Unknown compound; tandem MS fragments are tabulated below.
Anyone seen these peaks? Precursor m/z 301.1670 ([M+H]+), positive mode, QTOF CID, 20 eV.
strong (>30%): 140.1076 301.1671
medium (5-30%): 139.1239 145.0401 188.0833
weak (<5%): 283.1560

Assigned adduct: [M+H]+. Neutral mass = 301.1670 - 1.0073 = 300.1597 Da.
We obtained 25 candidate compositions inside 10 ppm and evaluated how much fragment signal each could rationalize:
C13H21FN4O3 -0.2 ppm, 92%
C14H25N2O3P -1.9 ppm, 89%
C16H20N4O2 +3.7 ppm, 100%
C9H17FN10O +8.8 ppm, 92%
Chosen: C16H20N4O2. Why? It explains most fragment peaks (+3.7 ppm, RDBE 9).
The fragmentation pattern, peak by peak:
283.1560 C16H19N4O+, loss of water (H2O)
188.0833 C10H10N3O+, loss of C6H11NO
145.0401 C8H5N2O+, loss of C8H16N2O
140.1076 C8H14NO+, loss of C8H7N3O
139.1239 C8H15N2+, loss of C8H6N2O2
Structural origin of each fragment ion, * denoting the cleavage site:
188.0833 *CCNC(=O)c1cccc2cn[nH]c12
145.0401 *C(=O)c1cccc2cn[nH]c12
140.1076 *CCN1CCCCCC1=O
Assigned: N-[2-(2-oxoazepan-1-yl)ethyl]-1H-indazole-7-carboxamide / C16H20N4O2 / O=C(NCCN1CCCCCC1=O)c1cccc2cn[nH]c12
